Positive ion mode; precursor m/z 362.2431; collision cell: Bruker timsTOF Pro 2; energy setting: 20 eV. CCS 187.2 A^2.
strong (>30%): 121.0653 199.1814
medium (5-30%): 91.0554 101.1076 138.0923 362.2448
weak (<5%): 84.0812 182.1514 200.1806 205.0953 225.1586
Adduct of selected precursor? [M+H]+
What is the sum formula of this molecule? C20H31N3O3
Known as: 3-[1-(2-ethylbutanoyl)piperidin-4-yl]-1-[(2-methoxyphenyl)methyl]urea
Top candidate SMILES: CCC(CC)C(=O)N1CCC(NC(=O)NCc2ccccc2OC)CC1
